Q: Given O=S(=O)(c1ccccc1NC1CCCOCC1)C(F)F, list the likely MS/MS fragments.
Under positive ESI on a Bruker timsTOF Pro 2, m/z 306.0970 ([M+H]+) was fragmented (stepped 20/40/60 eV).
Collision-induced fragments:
81.0707|100 [C6H9+]; 99.0811|44 [C6H11O+]; 79.0551|26; 208.0243|20 [C7H8F2NO2S+]; 140.0171|15; 77.0396|5; 306.0984|4 [C13H18F2NO3S+]; 93.0582|4
CCS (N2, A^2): 159.6
